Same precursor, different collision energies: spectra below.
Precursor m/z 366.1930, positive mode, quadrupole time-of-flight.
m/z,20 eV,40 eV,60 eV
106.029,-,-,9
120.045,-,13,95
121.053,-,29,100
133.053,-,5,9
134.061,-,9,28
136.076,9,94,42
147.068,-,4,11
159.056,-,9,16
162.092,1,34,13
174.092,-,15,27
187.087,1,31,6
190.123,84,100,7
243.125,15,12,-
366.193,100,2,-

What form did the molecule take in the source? [M+H]+. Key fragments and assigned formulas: 243.125 C13H15N4O+, 190.123 C12H16NO+, 187.087 C11H11N2O+, 174.092 C11H12NO+, 162.092 C10H12NO+, 147.068 C7H7N4+, 136.076 C8H10NO+, 134.061 C8H8NO+. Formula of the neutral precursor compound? C20H23N5O2. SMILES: COc1ccccc1N1CCC(Nc2ncccc2-c2nc(C)no2)CC1.
